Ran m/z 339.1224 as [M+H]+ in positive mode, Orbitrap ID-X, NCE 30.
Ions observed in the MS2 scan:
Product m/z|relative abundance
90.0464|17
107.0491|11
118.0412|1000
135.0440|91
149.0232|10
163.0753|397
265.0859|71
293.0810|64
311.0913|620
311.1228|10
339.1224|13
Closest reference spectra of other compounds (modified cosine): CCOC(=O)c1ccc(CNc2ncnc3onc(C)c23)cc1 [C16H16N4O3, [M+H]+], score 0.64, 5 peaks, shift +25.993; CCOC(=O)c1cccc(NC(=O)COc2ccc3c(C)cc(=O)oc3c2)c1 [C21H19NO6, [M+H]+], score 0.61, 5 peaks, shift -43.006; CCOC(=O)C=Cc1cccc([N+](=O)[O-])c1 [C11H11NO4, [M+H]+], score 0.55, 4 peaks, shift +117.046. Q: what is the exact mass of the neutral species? 338.1154. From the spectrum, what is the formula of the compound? C20H18O5. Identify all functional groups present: ester; benzene ring. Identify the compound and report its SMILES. O=C(OCC)c1ccc(COc2ccc3c(C)cc(=O)oc3c2)cc1.
